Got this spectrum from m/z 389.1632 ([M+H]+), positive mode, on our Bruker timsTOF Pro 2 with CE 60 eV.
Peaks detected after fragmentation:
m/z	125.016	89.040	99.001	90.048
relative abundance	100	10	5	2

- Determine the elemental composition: C21H25ClN2O3
- Structure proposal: CCN(CC1CCOCC1)C(=O)c1ccc(=O)n(Cc2ccccc2Cl)c1
